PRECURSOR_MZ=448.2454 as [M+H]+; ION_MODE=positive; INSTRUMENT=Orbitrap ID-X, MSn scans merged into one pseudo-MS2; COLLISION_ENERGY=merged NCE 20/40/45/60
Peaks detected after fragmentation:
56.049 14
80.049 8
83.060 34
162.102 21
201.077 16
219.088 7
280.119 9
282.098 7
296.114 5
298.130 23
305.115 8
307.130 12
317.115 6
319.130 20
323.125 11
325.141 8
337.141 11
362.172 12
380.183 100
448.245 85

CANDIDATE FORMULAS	C24H29N7O2 (-0.3 ppm), C17H39Cl2N5O4 (+0.5 ppm), C18H36F3N3O4S (+0.6 ppm), C19H37F4N3S2 (+3.6 ppm); 61 CHNOPSFCl formulas within 5 ppm
FORMULA	C24H29N7O2
PRECURSOR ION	C24H30N7O2+
FRAGMENTS	380.183 C19H22N7O2+, 362.172 C19H20N7O+, 319.130 C17H15N6O+, 307.130 C16H15N6O+, 201.077 C10H9N4O+, 162.102 C9H12N3+, 83.060 C4H7N2+, 56.049 C3H6N+
CLASS	Diazinanes / Piperazines
NAME	Palbociclib
SMILES	CC(=O)c1c(C)c2cnc(Nc3ccc(N4CCNCC4)cn3)nc2n(C2CCCC2)c1=O
